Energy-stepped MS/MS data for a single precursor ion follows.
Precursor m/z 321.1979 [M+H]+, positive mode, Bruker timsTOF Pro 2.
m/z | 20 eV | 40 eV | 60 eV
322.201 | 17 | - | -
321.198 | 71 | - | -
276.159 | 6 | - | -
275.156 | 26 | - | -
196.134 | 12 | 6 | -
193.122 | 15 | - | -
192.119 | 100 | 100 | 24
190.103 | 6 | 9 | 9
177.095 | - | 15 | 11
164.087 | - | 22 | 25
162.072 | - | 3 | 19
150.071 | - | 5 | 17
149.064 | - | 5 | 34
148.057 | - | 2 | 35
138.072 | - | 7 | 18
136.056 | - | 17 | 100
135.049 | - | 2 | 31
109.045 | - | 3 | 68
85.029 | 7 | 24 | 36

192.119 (C12H15FN+) is most intense at low collision energy but is overtaken by 136.056 (C8H7FN+) at high collision energy.
Assign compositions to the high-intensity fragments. 275.156 C16H20FN2O+, 196.134 C11H18NO2+, 192.119 C12H15FN+, 177.095 C11H12FN+, 164.087 C10H11FN+, 162.072 C10H9FN+, 150.071 C9H9FN+, 149.064 C9H8FN+. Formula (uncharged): C18H25FN2O2. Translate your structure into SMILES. CCOC1CC1C(=O)NC1CCCN(c2ccc(F)cc2C)C1.
